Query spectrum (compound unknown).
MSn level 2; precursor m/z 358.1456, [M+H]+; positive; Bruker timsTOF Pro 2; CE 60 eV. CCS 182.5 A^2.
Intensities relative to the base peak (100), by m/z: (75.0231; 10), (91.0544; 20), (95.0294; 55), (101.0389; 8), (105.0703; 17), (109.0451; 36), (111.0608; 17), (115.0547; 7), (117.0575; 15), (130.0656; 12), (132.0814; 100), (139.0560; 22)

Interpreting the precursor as [M+H]+ gives M = 358.1456 - 1.0073, i.e. 357.1383 Da.
formula_candidates=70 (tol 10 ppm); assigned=C20H20FNO4; error=+1.9 ppm; rdbe=11
Consistent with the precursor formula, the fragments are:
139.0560 C8H8FO+, loss of C12H13NO3
130.0656 C9H8N+, loss of C11H13FO4
117.0575 C8H7N+, loss of C12H14FO4
111.0608 C7H8F+, loss of C13H13NO4
109.0451 C7H6F+, loss of C13H15NO4; fluorobenzyl
105.0703 C8H9+, loss of C12H12FNO4
95.0294 C6H4F+, loss of C14H17NO4
91.0544 C7H7+, loss of C13H14FNO4; benzyl/tropylium
75.0231 C6H3+, loss of C14H18FNO4
Substructure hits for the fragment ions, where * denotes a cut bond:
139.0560 *C(C)Oc1cccc(F)c1
130.0656 *C1c2ccccc2CCN1*
105.0703 *CCc1ccccc1*
95.0294 *c1cccc(F)c1
The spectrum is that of methyl 2-[2-(3-fluorophenoxy)propanoyl]-1,2,3,4-tetrahydroisoquinoline-1-carboxylate, C20H20FNO4, SMILES COC(=O)C1c2ccccc2CCN1C(=O)C(C)Oc1cccc(F)c1.
